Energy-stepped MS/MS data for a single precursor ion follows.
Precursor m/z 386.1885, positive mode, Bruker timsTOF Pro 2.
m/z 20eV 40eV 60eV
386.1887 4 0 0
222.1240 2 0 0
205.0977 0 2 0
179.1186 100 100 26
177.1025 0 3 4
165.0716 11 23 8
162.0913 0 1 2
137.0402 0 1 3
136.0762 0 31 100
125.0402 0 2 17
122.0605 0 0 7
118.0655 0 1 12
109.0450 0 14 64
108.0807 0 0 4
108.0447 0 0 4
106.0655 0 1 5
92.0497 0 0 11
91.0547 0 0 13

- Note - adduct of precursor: [M+H]+
- Annotate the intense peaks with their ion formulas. 165.0716 C10H10FO+, 136.0762 C8H10NO+, 125.0402 C7H6FO+, 118.0655 C8H8N+, 109.0450 C7H6F+, 92.0497 C6H6N+, 91.0547 C7H7+
- Predicted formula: C21H24FN3O3
- Molecular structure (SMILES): O=C(NC1CCCOc2ccc(F)cc21)N1CCN(c2ccccc2O)CC1
- Which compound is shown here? N-(7-fluoro-2,3,4,5-tetrahydro-1-benzoxepin-5-yl)-4-(2-hydroxyphenyl)piperazine-1-carboxamide
